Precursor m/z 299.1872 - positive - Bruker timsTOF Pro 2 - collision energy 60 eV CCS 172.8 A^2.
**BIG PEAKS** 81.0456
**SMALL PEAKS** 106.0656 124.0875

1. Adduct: [M+H]+
2. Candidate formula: C17H22N4O
3. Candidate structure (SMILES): c1cc(CN(C)CC(=O)N2c3ccccc3CCC2C)n[nH]1
4. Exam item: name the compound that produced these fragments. 1-(2-methyl-1,2,3,4-tetrahydroquinolin-1-yl)-2-{methyl[(1H-pyrazol-3-yl)methyl]amino}ethan-1-one
